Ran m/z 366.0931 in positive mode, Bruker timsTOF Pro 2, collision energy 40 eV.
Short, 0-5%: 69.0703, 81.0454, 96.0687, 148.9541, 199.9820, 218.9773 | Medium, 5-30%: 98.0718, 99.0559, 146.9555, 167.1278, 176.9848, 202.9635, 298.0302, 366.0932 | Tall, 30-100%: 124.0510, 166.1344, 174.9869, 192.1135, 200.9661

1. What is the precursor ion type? [M+H]+
2. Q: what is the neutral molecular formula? C15H20BrN5O
3. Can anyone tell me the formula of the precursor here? C15H21BrN5O+
4. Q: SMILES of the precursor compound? CCc1n[nH]c(C(=O)Nc2cc(C3CCCC3)nn2C)c1Br
